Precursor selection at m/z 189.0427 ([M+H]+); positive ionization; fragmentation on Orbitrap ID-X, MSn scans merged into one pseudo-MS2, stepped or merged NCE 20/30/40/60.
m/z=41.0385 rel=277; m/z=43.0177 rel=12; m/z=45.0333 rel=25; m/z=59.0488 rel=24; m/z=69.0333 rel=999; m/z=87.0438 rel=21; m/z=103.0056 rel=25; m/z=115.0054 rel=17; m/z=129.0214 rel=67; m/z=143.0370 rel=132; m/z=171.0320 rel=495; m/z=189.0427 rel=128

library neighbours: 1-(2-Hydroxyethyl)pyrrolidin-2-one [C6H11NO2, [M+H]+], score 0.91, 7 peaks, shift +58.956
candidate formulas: C7H9ClN2O2 (+0.9 ppm), C6H9N2O3P (+1.8 ppm), C5H5FN4O3 (+4.5 ppm)
formula: C7H9ClN2O2
smiles: CC(Cn1cc(Cl)cn1)C(=O)O
